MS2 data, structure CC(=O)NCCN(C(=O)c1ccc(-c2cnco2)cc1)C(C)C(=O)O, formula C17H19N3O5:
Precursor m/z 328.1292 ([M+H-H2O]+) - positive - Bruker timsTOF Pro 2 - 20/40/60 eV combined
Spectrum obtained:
ions = {
    172.0401: 100,
    89.0388: 39,
    144.0441: 14,
    86.0603: 12,
    116.0487: 11,
    168.1023: 9,
    111.0922: 7,
    256.1064: 7,
    126.0915: 6,
    300.1305: 4,
    100.0755: 4,
    117.0330: 4,
    70.0650: 4,
    300.1233: 3,
    153.0659: 2
}
CCS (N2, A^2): 174.7
